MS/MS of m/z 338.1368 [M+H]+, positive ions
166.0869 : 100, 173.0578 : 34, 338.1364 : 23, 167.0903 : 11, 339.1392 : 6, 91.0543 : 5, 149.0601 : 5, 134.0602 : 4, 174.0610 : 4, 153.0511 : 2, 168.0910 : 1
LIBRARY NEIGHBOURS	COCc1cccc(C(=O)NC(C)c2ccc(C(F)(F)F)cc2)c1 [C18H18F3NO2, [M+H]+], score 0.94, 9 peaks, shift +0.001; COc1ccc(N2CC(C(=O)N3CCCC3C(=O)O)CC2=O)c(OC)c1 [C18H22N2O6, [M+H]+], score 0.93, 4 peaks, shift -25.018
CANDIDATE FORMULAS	C14H24ClNO6 (+0.9 ppm), C18H18F3NO2 (+1.7 ppm), C11H15F4N7O (+6.2 ppm), C15H22F3NO2S (-8.3 ppm), C24H16FN (+8.4 ppm); 60 CHNOPSFCl formulas within 10 ppm
FORMULA	C18H18F3NO2
PRECURSOR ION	C18H19F3NO2+
FRAGMENTS	173.0578 C9H8F3+, 166.0869 C9H12NO2+, 91.0543 C7H7+
GROUPS	amide; methoxy; benzene ring; trifluoromethyl
SMILES	COCc1ccc(C(=O)NC(C)c2cccc(C(F)(F)F)c2)cc1
NAME	4-(methoxymethyl)-N-{1-[3-(trifluoromethyl)phenyl]ethyl}benzamide
INSTRUMENT	Bruker timsTOF Pro 2
COLLISION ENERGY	20 eV
CCS	182.8
